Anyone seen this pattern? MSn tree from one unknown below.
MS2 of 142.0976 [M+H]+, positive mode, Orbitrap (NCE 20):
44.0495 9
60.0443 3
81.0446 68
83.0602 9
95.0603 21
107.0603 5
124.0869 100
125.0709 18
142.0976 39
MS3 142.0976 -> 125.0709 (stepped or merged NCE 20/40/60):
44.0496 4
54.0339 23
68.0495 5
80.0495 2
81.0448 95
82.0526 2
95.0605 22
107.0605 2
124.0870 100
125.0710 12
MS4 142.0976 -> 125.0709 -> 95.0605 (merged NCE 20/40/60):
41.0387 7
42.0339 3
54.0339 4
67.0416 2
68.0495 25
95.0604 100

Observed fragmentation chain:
C6H12N3O+ -(H3N)-> C6H9N2O+ -(CH2O)-> C5H7N2+
{"formula": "C6H11N3O", "class": "Organic nitrogen compounds > Organonitrogen compounds > Amines", "name": "L-histidinol", "smiles": "c1(CC(N)CO)cnc[nH]1", "main_family": "Enterobacteriaceae"}
